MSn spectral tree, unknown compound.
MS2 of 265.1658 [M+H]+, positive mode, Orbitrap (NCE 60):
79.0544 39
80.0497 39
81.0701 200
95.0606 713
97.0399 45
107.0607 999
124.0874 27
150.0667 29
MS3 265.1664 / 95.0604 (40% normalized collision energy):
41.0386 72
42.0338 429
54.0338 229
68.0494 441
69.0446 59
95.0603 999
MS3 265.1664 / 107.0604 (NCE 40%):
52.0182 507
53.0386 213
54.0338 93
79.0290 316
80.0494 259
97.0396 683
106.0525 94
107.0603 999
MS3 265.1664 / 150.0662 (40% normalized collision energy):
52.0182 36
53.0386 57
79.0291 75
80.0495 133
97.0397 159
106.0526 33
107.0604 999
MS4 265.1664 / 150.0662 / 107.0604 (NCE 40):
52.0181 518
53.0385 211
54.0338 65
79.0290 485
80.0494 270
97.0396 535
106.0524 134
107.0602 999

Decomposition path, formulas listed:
C13H21N4O2+, minus C8H14N2O2 gives C5H7N2+
C13H21N4O2+, minus C7H14N2O2 gives C6H7N2+
C13H21N4O2+, minus C6H13NO gives C7H8N3O+, minus CHNO gives C6H7N2+
Suggest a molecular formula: C13H20N4O2. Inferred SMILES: O=C(NCCc1cnccn1)NC1CCC(O)CC1.
